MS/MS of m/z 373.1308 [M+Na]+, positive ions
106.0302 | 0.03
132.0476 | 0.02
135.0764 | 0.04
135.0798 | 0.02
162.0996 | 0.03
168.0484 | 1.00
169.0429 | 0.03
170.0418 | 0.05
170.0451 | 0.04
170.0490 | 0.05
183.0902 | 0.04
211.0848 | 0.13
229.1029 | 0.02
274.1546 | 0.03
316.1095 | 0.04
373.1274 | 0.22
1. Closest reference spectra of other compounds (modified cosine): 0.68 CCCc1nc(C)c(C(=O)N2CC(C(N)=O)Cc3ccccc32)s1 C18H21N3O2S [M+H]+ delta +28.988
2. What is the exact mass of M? 350.1413
3. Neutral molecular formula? C16H22N4O3S
4. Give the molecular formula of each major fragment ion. 170.0451 C8H7N2NaO+; 169.0429 C7H9N2OS+; 168.0484 C8H10NOS+; 106.0302 C6H4NO+
5. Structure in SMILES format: C1C(OC)CN(C(=O)c2csc(CC(C)C)n2)C1c1nnc(C)o1
6. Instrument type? Bruker timsTOF Pro 2
7. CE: 40 eV
8. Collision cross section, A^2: 192.3
